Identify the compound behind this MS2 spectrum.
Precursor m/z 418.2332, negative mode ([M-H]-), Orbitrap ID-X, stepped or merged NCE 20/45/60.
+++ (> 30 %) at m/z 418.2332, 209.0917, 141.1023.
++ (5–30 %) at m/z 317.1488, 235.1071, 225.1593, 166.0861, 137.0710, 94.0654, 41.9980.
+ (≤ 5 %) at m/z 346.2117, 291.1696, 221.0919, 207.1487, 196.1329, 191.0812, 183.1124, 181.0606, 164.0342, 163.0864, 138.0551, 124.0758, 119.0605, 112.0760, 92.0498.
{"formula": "C22H33N3O5", "smiles": "CCOC(=O)c1c(C)[nH]c(C(=O)N2CCC(CC(=O)NCC3CCCO3)CC2)c1C"}
